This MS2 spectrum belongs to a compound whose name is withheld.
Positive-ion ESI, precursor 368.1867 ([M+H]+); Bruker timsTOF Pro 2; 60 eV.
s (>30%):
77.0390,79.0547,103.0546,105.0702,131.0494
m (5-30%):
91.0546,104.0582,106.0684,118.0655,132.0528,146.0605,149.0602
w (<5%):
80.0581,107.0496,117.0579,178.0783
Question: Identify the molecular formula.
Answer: C22H25NO4
Question: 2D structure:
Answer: O=C(O)c1cccc(CCNC(=O)C(OC2CCCC2)c2ccccc2)c1
Question: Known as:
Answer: 3-{2-[2-(cyclopentyloxy)-2-phenylacetamido]ethyl}benzoic acid
